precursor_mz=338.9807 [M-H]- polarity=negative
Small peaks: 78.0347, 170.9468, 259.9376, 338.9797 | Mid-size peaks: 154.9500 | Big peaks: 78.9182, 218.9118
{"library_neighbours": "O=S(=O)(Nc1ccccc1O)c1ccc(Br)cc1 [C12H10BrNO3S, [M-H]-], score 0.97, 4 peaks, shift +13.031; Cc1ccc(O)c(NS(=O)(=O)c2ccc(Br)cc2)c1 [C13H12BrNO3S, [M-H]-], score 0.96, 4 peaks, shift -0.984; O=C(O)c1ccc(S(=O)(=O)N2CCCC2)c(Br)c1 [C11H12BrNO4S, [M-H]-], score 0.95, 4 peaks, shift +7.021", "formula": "C13H13BrN2O2S", "fragments": "218.9118 C6H4BrO2S-, 154.9500 C6H4Br-, 78.9182 Br-", "smiles": "CC(NS(=O)(=O)c1cccc(Br)c1)c1ccncc1", "instrument": "Bruker timsTOF Pro 2", "collision_energy": "40 eV", "ccs": "165.2"}
